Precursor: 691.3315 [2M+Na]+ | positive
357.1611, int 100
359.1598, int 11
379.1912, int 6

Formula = C18H26N2O2S
Rdbe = 7
Instrument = Bruker timsTOF Pro 2
Collision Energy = 20/40/60 eV combined
Ccs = 251.6
